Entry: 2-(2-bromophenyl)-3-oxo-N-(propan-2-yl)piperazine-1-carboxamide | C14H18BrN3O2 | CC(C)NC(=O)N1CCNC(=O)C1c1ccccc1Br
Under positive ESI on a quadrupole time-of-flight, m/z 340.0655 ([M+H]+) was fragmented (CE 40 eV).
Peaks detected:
{"MZ": [87.0563,99.0569,104.0628,129.1036,146.0609,156.0685,156.9658,168.9656,174.0795,182.9807,183.9762,184.0645,209.9917,227.0186,252.9984,262.9819],
 "i": [51,21,33,90,43,24,40,120,35,28,1000,191,43,137,61,78],
 "assignment": ["C3H7N2O+","C4H7N2O+","","C6H13N2O+","C9H8NO+","C10H8N2+","C6H6Br+","C7H6Br+","C10H10N2O+","","C7H7BrN+","C11H8N2O+","C9H9BrN+","C9H12BrN2+","C10H10BrN2O+","C11H8BrN2O+"]}
